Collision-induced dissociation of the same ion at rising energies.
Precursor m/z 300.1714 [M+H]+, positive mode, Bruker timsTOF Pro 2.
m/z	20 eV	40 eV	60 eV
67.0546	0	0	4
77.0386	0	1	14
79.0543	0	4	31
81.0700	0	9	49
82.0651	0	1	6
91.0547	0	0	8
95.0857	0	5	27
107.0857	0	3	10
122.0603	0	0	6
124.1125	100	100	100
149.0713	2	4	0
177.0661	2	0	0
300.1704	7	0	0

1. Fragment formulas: 124.1125 C8H14N+; 95.0857 C7H11+; 81.0700 C6H9+; 79.0543 C6H7+; 77.0386 C6H5+
2. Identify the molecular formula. C17H21N3O2
3. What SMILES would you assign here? COc1ccc(-c2noc(C3CC4(CCCC4)CN3)n2)cc1
4. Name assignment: 3-[3-(4-methoxyphenyl)-1,2,4-oxadiazol-5-yl]-2-azaspiro[4.4]nonane
